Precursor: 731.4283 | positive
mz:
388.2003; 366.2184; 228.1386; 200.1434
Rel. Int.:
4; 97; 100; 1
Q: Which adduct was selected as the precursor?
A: [2M+H]+
Q: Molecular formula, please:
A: C22H27N3O2
Q: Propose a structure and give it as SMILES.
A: Cc1noc(C2CC2)c1NC(=O)N1CCCC1C1CCCc2ccccc21
Q: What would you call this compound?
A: N-(5-cyclopropyl-3-methyl-1,2-oxazol-4-yl)-2-(1,2,3,4-tetrahydronaphthalen-1-yl)pyrrolidine-1-carboxamide
Q: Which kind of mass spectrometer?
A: Bruker timsTOF Pro 2
Q: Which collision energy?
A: 40 eV
Q: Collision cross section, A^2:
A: 261.0
